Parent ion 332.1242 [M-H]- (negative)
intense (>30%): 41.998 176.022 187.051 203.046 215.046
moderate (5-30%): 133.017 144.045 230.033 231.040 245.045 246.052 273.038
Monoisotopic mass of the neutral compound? 333.1325. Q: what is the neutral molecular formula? C16H19N3O5. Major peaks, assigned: 215.046 C11H7N2O3-; 176.022 C8H4N2O3-; 41.998 CNO-. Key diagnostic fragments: 41.998 = cyanate. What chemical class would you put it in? Organoheterocyclic compounds > Diazines > Pyrimidines and pyrimidine derivatives. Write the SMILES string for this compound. COC1=Cc2c(nc3n(c2=O)C(C)C(=O)NC3(O)C(C)C)OC=C1. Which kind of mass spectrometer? Orbitrap ID-X. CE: NCE 60.
